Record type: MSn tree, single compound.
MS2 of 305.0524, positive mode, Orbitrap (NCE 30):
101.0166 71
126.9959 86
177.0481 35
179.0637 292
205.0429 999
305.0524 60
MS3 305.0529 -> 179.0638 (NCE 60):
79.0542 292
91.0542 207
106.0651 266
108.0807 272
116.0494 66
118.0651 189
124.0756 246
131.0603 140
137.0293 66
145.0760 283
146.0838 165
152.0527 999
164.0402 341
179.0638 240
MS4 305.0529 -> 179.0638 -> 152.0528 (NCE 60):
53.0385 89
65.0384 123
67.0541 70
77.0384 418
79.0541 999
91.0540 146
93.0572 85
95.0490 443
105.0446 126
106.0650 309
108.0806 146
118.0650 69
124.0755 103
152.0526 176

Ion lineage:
C13H13N4OS2+ -(C4H2N2OS)-> C9H11N2S+ -(CHN)-> C8H10NS+
Q: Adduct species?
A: [M+H]+
Q: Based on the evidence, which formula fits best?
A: C13H12N4OS2
Q: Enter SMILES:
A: Cc1cc(C)c2c(N)c(C(=O)Nc3nccs3)sc2n1
